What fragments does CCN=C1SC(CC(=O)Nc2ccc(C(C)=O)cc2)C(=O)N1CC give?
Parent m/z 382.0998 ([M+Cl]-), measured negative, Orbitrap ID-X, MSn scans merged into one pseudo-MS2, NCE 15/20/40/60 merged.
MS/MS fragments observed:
Ion m/z  Int.  label
41.998  15  CNO-
61.988  4
86.991  2  C3H3OS-
98.061  7  C5H8NO-
131.065  100  C5H11N2S-
134.061  15  C8H8NO-
143.050  2
214.051  36  C12H8NO3-
248.038  61  C12H10NO3S-
346.122  100  C17H20N3O3S-
